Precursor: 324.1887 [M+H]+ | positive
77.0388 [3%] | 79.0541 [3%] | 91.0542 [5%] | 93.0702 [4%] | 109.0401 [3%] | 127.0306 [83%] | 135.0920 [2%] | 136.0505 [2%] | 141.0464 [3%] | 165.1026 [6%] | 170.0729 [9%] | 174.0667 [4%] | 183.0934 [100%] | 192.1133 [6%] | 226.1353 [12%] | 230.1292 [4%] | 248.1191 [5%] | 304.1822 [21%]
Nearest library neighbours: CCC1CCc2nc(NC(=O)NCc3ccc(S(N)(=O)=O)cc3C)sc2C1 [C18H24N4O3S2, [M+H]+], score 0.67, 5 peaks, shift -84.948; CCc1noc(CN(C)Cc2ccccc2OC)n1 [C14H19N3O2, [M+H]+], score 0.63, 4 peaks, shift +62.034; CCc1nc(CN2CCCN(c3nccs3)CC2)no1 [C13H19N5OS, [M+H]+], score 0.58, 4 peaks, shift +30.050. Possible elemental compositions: C12H29N5OS2 (+0.2 ppm), C17H23F2N3O (+1.6 ppm), C13H30N3O2PS (+5.5 ppm); 22 CHNOPSFCl formulas within 10 ppm. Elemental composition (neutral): C17H23F2N3O. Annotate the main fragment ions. 304.1822 C17H23FN3O+; 226.1353 C11H17FN3O+; 183.0934 C9H12FN2O+; 165.1026 C9H13N2O+; 127.0306 C5H4FN2O+. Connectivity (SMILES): CC(C)Cn1cc(C(F)F)c(C(=O)N2CC3CC=CCC3C2)n1. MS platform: Bruker timsTOF Pro 2. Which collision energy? 40 eV. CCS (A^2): 176.0.
